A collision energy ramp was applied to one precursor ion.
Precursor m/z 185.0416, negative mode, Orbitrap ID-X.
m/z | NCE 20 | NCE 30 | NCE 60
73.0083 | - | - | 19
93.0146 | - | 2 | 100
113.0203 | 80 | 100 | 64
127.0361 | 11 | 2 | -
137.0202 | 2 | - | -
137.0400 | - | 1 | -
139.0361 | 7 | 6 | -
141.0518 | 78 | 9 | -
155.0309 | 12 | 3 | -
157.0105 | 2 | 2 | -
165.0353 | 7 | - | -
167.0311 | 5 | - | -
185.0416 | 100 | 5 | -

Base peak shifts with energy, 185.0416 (C9H7F2O2-) first, then 93.0146 (C6H2F-) at the top of the ramp.
Which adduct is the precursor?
[M-H]-
Formula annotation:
C9H8F2O2
Annotated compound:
3,4-Difluorohydrocinnamic acid
What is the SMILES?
O=C(O)CCc1ccc(F)c(F)c1
